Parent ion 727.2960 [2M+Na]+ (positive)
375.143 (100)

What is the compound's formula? C19H20N4O3
Which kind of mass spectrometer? Bruker timsTOF Pro 2
Which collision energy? 60 eV
Collision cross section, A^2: 253.3
